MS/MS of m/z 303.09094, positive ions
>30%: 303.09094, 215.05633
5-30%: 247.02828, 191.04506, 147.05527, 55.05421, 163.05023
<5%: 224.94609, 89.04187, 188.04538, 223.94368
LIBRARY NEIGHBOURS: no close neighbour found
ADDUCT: [M+H]+
NEUTRAL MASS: 302.0837
CANDIDATE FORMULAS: C14H14N4O2S (-0.3 ppm), C12H8F2N8 (-1.1 ppm), C14H11F5N2 (-1.9 ppm), C9H14F4N4OS (+4.0 ppm), C13H18O6S (+4.2 ppm); 27 CHNOPSFCl formulas within 5 ppm
FORMULA: C14H14N4O2S
FRAGMENTS: 247.02828 C10H7N4O2S+, 215.05633 C10H7N4O2+, 55.05421 C4H7+
NEUTRAL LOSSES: C4H8 (butene) to 247.02828
SMILES: CCCCSc1nc(=O)c2nc3ccccc3c(=O)n2[nH]1
INSTRUMENT: Orbitrap ID-X
COLLISION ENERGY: 20% (normalized)
